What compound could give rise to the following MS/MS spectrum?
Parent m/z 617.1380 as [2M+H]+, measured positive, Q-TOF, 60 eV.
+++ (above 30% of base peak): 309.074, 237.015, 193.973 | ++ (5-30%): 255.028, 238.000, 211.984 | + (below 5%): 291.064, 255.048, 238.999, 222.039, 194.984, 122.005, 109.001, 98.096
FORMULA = C14H16N2O2S2
SMILES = CCC1CN(C(=O)c2csc(-c3cccs3)n2)CCO1
